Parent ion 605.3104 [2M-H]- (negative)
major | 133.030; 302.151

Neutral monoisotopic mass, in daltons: 303.1583. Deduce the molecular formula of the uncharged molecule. C16H21N3O3. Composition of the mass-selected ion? C32H41N6O6-. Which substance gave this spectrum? 1-{1-[2-(2-hydroxyphenyl)acetyl]piperidin-4-yl}imidazolidin-2-one. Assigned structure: O=C(Cc1ccccc1O)N1CCC(N2CCNC2=O)CC1. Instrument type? Bruker timsTOF Pro 2. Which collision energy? stepped 20/40/60 eV. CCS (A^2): 228.8.
